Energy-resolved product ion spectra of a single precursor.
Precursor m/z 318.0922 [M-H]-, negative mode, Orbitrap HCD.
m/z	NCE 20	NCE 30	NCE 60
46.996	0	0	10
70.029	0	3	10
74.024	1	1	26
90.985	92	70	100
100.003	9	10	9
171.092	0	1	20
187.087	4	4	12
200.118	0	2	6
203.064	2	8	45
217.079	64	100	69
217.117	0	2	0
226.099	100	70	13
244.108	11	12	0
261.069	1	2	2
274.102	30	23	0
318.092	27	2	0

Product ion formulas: 274.102 C14H16N3OS-, 217.079 C12H13N2S-, 203.064 C11H11N2S-, 171.092 C11H11N2-, 74.024 C2H4NO2-. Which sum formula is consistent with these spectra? C15H17N3O3S. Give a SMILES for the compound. N#Cc1cc2c(nc1SCC(=O)NCC(=O)O)CCCCC2. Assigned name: ({[(3-cyano-6,7,8,9-tetrahydro-5H-cyclohepta[b]pyridin-2-yl)sulfanyl]acetyl}amino)acetic acid.
